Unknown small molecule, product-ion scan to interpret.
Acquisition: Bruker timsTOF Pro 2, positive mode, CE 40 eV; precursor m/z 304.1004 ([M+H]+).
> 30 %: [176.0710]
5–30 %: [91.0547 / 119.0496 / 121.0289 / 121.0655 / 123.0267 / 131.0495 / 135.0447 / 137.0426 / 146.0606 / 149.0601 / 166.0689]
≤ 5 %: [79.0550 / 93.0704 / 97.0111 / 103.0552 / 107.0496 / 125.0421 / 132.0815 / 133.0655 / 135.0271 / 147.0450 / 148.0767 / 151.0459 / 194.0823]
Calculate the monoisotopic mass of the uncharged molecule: 303.0929
Fragment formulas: 176.0710 C10H10NO2+; 166.0689 C9H12NS+; 149.0601 C9H9O2+; 137.0426 C8H9S+; 123.0267 C7H7S+; 121.0655 C8H9O+; 119.0496 C8H7O+; 91.0547 C7H7+
What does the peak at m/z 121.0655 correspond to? C8H9O+
Based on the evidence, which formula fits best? C16H17NO3S
SMILES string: O=C(O)c1ccccc1OCCN1CCc2sccc2C1
Which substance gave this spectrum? 2-(2-{4H,5H,6H,7H-thieno[3,2-c]pyridin-5-yl}ethoxy)benzoic acid
